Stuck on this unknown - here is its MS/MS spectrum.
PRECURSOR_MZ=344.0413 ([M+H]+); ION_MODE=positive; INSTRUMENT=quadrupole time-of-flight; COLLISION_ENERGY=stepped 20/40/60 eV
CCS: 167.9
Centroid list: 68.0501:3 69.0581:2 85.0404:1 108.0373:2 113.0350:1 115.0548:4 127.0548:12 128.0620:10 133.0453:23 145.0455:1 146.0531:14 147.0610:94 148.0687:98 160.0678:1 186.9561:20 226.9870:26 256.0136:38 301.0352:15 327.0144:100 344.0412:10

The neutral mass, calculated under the [M+H]+ assumption, is 344.0413 - 1.0073 = 343.0340 Da.
The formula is C13H15BrFN3O2 (+2.5 ppm, RDBE 7).
The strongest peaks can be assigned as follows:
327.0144 C13H13BrFN2O2+, loss of ammonia (H3N)
301.0352 C12H15BrFN2O+, loss of isocyanic acid (CHNO)
256.0136 C11H12BrFN+, loss of C2H4N2O2
226.9870 C10H9BrF+, loss of C3H7N3O2
186.9561 C7H5BrF+, loss of C6H11N3O2
148.0687 C10H9F+, loss of C3H7BrN3O2
147.0610 C10H8F+, loss of C3H8BrN3O2
146.0531 C10H7F+, loss of C3H9BrN3O2
133.0453 C9H6F+, loss of C4H10BrN3O2
Annotation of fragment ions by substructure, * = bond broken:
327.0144 *C(=O)NC(=O)CN1CCCC1c1ccc(Br)c(F)c1
301.0352 *NC(=O)CN1CCCC1c1ccc(Br)c(F)c1
256.0136 *CN1CCCC1c1ccc(Br)c(F)c1
226.9870 *CCCC(*)c1ccc(Br)c(F)c1
Answer: {2-[2-(4-bromo-3-fluorophenyl)pyrrolidin-1-yl]acetyl}urea; C13H15BrFN3O2; NC(=O)NC(=O)CN1CCCC1c1ccc(Br)c(F)c1
No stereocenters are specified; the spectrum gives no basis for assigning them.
